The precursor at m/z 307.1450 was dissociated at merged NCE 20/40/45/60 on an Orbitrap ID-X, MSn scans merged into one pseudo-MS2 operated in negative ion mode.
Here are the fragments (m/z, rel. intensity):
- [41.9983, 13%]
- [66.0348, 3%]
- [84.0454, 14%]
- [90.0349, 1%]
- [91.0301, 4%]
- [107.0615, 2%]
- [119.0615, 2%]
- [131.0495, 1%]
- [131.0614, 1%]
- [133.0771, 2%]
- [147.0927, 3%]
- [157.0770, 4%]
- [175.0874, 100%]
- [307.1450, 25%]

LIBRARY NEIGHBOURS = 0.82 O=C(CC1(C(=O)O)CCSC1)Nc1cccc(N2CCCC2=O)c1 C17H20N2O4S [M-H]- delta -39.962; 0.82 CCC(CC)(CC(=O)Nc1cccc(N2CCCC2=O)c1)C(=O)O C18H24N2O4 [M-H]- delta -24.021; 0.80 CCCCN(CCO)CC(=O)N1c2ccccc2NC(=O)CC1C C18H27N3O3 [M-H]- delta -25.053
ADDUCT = [M-H]-
NEUTRAL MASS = 308.1525
FORMULA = C19H20N2O2
GROUPS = amide; lactam; benzene ring
SMILES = O=C(CCc1ccccc1)Nc1cccc(N2CCCC2=O)c1
NAME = N-[3-(2-oxopyrrolidin-1-yl)phenyl]-3-phenylpropanamide
